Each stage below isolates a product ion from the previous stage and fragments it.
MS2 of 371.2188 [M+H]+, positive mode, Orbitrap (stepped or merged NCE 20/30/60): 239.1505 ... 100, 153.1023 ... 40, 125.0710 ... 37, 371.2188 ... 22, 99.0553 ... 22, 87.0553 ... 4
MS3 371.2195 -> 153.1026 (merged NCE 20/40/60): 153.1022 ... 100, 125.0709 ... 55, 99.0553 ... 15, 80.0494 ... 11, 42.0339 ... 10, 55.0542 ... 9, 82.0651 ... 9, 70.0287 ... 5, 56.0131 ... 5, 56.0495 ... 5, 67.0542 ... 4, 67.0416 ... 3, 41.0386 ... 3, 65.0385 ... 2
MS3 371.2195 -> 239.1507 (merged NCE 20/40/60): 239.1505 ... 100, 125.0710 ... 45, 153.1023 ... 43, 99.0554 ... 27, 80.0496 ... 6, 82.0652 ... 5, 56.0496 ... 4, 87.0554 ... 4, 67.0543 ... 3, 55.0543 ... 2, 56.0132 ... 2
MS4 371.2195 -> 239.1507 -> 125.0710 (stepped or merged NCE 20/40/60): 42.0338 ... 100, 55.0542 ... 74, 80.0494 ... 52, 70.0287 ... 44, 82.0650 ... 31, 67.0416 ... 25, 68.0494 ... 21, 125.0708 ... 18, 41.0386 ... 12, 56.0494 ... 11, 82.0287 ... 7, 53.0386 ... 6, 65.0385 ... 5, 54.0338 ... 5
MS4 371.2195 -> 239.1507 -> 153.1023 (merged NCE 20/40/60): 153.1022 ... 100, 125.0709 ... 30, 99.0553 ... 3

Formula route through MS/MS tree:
C19H27N6O2+ -(C11H14N4O)-> C8H13N2O+
C19H27N6O2+ -(C8H8N2)-> C11H19N4O2+ -(C5H10N2O)-> C6H9N2O+
C19H27N6O2+ -(C8H8N2)-> C11H19N4O2+ -(C3H6N2O)-> C8H13N2O+
Which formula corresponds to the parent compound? C19H26N6O2
Structure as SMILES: Cc1nc2ccccc2n1CCNC(=O)N1CCC(N2CCNC2=O)CC1
